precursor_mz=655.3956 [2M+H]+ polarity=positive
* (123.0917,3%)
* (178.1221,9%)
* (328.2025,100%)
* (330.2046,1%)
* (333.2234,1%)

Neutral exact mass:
327.1947
State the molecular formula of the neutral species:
C19H25N3O2
Count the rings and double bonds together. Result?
9
Which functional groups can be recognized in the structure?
amide; methoxy; benzene ring; pyrrolidine; pyrazole
Name:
2-(3,5-dimethyl-1H-pyrazol-4-yl)-1-[3-(2-methoxyphenyl)pyrrolidin-1-yl]propan-1-one
2D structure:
c1ccc(OC)c(C2CCN(C(=O)C(C)c3c(C)n[nH]c3C)C2)c1
Which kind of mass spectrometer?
Bruker timsTOF Pro 2
Collision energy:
40 eV
CCS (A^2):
262.6
